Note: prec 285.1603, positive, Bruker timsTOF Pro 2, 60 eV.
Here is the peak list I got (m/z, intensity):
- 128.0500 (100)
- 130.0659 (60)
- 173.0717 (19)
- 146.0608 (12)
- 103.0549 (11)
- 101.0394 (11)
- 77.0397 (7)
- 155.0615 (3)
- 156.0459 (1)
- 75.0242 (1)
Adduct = [M+H]+
Formula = C17H20N2O2
Smiles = C1CCC(CCO)(NC(=O)c2cnc3ccccc3c2)C1
